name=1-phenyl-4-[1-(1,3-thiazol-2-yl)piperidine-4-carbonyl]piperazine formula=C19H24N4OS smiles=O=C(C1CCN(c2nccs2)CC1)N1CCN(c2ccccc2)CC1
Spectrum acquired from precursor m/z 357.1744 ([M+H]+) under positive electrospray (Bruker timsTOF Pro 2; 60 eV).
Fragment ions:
<peaks>
195.059; 275 C9H11N2OS+
177.049; 628 C9H9N2S+
167.064; 432 C8H11N2S+
139.033; 975 C6H7N2S+
125.018; 176 C5H5N2S+
113.017; 483 C4H5N2S+
102.001; 1000
94.066; 197 C6H8N+
</peaks>
